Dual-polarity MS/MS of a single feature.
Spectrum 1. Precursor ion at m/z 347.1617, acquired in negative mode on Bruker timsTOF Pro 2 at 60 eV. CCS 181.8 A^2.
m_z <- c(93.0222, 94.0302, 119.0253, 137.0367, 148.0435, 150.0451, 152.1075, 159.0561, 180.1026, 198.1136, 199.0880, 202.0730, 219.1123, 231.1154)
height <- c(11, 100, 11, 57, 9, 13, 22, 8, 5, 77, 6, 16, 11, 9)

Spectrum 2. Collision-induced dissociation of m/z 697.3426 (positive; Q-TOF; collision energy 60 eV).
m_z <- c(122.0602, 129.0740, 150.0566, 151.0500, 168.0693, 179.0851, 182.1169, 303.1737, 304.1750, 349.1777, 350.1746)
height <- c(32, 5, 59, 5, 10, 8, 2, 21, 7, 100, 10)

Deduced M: 348.1690 from 347.1617 as [M-H]-; 348.1677 from 697.3426 as [2M+H]+.
Give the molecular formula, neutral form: C18H24N2O5. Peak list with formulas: from the [M-H]- precursor, 198.1136 C10H16NO3-; 152.1075 C9H14NO-; 150.0451 C7H6N2O2-; 137.0367 C6H5N2O2-; 94.0302 C5H4NO-. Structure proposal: CCOc1cccnc1C(=O)N1CCC(C2CCC(C(=O)O)O2)CC1.
